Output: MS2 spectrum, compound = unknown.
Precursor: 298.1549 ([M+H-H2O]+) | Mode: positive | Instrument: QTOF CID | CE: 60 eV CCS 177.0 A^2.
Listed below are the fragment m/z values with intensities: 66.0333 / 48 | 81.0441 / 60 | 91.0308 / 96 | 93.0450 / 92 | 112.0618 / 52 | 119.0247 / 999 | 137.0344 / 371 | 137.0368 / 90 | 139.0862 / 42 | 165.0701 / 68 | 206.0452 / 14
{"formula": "C17H21N3O3", "smiles": "CCn1nc(C)c(C(=O)N2CCOc3cc(O)ccc3C2)c1C", "name": "4-(1-ethyl-3,5-dimethyl-1H-pyrazole-4-carbonyl)-2,3,4,5-tetrahydro-1,4-benzoxazepin-8-ol"}
